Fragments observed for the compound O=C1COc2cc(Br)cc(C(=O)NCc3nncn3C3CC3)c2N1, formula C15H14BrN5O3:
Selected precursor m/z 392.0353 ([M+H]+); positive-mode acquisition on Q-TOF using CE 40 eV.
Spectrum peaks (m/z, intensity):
**Large** 110.0717 [C5H8N3+] 139.0982 [C6H11N4+] 253.9453 [C9H5BrNO3+]
**Medium** 122.0716 [C6H8N3+] 225.9502 [C8H5BrNO2+]
**Small** 97.0515 [C3H5N4+] 119.0368 [C5H3N4+] 197.9554 [C7H5BrNO+] 237.9870
